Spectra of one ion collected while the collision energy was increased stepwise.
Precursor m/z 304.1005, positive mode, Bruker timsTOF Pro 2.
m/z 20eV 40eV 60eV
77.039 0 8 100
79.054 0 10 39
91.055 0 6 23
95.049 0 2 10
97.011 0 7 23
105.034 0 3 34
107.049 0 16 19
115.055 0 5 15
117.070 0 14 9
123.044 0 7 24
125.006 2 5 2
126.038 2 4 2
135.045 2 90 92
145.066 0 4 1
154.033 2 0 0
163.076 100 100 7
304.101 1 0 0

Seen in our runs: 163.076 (C10H11O2+) tops the low-energy scan, 77.039 (C6H5+) tops the high-energy scan.
1. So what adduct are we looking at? [M+H]+
2. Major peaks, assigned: 163.076 C10H11O2+; 135.045 C8H7O2+; 123.044 C7H7O2+; 117.070 C9H9+; 115.055 C9H7+; 107.049 C7H7O+; 105.034 C7H5O+; 97.011 C5H5S+
3. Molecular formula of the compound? C16H17NO3S
4. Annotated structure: O=C(Cc1cccs1)NCc1cccc2c1OCCCO2
